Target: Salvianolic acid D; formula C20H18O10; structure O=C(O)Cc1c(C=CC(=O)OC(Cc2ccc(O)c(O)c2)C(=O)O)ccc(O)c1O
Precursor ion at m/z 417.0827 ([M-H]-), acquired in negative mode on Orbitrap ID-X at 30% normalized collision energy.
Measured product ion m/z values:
1) 72.993,3 (C2HO3-)
2) 135.045,3 (C8H7O2-)
3) 175.040,100 (C10H7O3-)
4) 179.035,6 (C9H7O4-)
5) 193.051,3 (C10H9O4-)
6) 197.046,45 (C9H9O5-)
